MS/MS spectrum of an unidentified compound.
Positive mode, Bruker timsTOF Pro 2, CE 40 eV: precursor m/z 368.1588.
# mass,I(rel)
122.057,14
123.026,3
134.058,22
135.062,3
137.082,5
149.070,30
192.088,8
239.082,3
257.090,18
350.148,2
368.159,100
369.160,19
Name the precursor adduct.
[M+Na]+
Elemental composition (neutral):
C18H23N3O4
Identified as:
N-(2-oxoazepan-3-yl)-2-[4-(2-oxopyrrolidin-1-yl)phenoxy]acetamide
Which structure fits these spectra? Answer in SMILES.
O=C(COc1ccc(N2CCCC2=O)cc1)NC1CCCCNC1=O
